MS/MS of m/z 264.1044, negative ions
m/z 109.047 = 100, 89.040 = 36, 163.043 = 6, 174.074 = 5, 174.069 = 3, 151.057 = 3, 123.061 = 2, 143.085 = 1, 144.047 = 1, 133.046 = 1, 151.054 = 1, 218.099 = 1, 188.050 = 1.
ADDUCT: [M-H]-
CANDIDATE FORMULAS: C14H16FNO3 (+1.0 ppm), C12H18F3NS (+1.8 ppm), C10H15N7S (+2.7 ppm), C12H13F2N5 (-8.4 ppm); 16 CHNOPSFCl formulas within 10 ppm
FORMULA: C14H16FNO3
PRECURSOR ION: C14H15FNO3-
FRAGMENTS: 174.074 C11H9FN-, 109.047 C7H6F-, 89.040 C7H5-
GROUPS: carboxylic acid; amide; benzene ring; aryl fluoride
SMILES: Cc1ccc(C(=O)N(CC(=O)O)CC2CC2)cc1F
INSTRUMENT: Bruker timsTOF Pro 2
COLLISION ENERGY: 40 eV
CCS: 165.6
